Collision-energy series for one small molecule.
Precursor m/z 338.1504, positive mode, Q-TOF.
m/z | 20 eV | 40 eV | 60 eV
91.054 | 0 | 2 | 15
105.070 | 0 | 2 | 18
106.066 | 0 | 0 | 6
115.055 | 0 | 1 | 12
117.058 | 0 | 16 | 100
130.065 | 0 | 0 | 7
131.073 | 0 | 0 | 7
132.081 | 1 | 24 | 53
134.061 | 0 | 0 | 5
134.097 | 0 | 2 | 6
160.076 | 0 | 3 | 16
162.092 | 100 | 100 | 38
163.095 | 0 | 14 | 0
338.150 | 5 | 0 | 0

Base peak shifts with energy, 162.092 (C10H12NO+) first, then 117.058 (C8H7N+) at the top of the ramp.
- Note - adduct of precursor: [M+H]+
- Determine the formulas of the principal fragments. 162.092 C10H12NO+, 160.076 C10H10NO+, 132.081 C9H10N+, 117.058 C8H7N+, 115.055 C9H7+, 105.070 C8H9+, 91.054 C7H7+
- What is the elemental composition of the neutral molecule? C19H19N3O3
- Deduced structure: CC(Nc1ccc2c(c1)COC2)C(=O)N1CC(=O)Nc2ccccc21
